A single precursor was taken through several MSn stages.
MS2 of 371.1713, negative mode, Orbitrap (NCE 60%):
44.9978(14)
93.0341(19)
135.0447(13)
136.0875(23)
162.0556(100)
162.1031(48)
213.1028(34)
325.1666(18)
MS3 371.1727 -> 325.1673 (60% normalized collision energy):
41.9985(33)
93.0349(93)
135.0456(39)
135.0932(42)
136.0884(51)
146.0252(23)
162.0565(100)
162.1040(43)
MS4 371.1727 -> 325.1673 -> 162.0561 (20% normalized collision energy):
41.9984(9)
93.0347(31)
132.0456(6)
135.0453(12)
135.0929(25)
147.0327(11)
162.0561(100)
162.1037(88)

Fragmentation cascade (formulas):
C19H23N4O4- -(CH2O2)-> C18H21N4O2- -(C9H13N3)-> C9H8NO2-
{"adduct": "[M+HCOO]-", "formula": "C18H22N4O2", "smiles": "CC(C)c1nccc(N2CCN(C(=O)c3cccc(O)c3)CC2)n1"}
